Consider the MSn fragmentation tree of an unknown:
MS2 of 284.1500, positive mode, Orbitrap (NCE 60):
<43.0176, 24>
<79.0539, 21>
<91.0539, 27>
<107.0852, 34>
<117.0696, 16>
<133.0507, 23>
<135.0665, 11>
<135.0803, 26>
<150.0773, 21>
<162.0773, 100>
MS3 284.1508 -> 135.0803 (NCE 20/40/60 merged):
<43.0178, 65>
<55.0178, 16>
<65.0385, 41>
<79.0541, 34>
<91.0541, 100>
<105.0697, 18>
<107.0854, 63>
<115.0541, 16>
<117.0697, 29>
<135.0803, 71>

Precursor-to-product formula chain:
C15H18N5O+ -(C6H7N5)-> C9H11O+
Which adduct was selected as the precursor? [M+H-H2O]+. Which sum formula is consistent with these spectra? C15H19N5O2. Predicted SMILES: c1nc(NCCC(O)c2cc(C)oc2C)c2ncn(C)c2n1.
